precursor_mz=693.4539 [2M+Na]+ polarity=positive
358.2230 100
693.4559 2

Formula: C17H29N5O2
Instrument: Bruker timsTOF Pro 2
Collision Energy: stepped 20/40/60 eV
Ccs: 252.0
